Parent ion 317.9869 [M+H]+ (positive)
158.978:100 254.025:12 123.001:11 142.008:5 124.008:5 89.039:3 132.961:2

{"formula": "C11H9Cl2N3O2S", "smiles": "O=S(=O)(Cc1c(Cl)cccc1Cl)Nc1ncccn1", "instrument": "Bruker timsTOF Pro 2", "collision_energy": "stepped 20/40/60 eV", "ccs": "157.0"}
